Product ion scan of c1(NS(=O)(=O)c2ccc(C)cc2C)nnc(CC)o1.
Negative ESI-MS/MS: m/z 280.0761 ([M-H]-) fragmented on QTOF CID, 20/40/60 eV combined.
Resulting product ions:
mz: 63.963 103.969 105.071 111.044 145.078 169.033 209.039 280.077
I(rel): 30 61 92 69 28 716 999 344
label: [O2S-] - [C8H9-] - - [C8H9O2S-] - [C12H14N3O3S-]
Ion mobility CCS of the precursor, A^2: 164.7
